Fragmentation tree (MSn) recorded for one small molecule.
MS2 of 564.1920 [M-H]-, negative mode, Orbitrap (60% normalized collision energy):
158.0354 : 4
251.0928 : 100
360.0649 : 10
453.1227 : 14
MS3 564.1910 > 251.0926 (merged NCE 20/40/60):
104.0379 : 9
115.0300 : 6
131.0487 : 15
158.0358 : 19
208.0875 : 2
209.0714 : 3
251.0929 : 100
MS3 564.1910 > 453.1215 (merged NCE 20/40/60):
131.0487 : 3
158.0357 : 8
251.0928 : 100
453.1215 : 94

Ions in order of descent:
C31H27ClN7O2- -(C6H9NO)-> C25H18ClN6O-
What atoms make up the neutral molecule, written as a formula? C31H28ClN7O2. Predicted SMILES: CN(C)CC=CC(=O)Nc1cccc(C(=O)Nc2cccc(Nc3ncc(Cl)c(-c4c[nH]c5ccccc45)n3)c2)c1. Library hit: THZ2.
